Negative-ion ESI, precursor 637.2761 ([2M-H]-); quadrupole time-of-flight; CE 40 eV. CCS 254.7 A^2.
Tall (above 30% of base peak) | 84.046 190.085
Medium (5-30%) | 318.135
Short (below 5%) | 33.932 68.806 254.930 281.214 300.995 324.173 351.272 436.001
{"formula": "C17H21NO5", "precursor_ion": "C34H41N2O10-", "fragments": "318.135 C17H20NO5-, 84.046 C4H6NO-", "smiles": "O=C(O)C1c2ccccc2OCCN1C(=O)CC1(O)CCCC1"}
